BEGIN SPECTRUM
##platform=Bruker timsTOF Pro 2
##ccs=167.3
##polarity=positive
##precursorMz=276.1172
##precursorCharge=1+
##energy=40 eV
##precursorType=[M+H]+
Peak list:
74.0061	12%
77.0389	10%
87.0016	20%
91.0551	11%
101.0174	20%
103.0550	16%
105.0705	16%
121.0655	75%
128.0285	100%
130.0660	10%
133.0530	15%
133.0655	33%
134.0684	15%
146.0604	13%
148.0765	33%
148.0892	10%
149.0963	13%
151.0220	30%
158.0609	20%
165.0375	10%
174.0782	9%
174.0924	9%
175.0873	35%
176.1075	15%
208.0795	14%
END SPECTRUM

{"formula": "C14H17N3OS", "groups": "benzene ring", "smiles": "Cc1nsc(N2CCc3ccc(OCC)cc3C2)n1"}
